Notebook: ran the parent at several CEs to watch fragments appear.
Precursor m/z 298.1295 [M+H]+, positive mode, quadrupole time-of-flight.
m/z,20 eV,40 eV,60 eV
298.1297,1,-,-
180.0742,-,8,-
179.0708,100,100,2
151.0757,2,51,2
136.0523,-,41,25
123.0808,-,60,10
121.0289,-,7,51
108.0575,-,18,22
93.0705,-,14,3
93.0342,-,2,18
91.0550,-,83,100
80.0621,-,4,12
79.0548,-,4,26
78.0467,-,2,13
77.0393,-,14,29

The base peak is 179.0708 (C10H11O3+) when the collision energy is low and 91.0550 (C7H7+) when it is high.
{"fragments": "179.0708 C10H11O3+, 151.0757 C9H11O2+, 136.0523 C8H8O2+, 123.0808 C8H11O+, 108.0575 C7H8O+, 93.0705 C7H9+, 91.0550 C7H7+, 77.0393 C6H5+", "formula": "C14H19NO6", "smiles": "OC(=O)C(C)(O)CNC(=O)c1cc(OC)c(C)c(OC)c1"}
